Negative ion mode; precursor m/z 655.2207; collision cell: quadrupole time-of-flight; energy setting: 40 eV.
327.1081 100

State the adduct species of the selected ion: [2M-H]-
Which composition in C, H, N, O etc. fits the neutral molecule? C14H15F3N4O2
Which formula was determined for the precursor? C28H29F6N8O4-
Rings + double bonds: 8
